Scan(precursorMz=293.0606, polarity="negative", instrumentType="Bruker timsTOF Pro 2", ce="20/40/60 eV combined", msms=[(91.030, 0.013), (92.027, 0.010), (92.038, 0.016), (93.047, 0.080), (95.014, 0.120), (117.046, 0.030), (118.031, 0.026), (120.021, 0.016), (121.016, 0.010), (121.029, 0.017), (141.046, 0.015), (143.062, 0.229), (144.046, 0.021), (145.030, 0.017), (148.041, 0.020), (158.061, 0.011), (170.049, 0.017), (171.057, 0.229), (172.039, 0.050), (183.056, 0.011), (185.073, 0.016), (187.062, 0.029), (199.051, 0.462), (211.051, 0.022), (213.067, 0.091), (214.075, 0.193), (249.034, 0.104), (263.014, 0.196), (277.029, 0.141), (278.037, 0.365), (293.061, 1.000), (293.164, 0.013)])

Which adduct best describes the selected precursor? [M-H]-. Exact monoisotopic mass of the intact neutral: 294.0674. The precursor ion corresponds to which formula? C13H13N2O4S-. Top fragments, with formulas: 278.037 C12H10N2O4S-; 277.029 C12H9N2O4S-; 263.014 C11H7N2O4S-; 249.034 C11H9N2O3S-; 93.047 C5H5N2-. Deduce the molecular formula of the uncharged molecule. C13H14N2O4S. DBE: 8. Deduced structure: COc1ccc(S(=O)(=O)Nc2cccnc2)cc1OC. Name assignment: 3,4-dimethoxy-N-(pyridin-3-yl)benzene-1-sulfonamide.
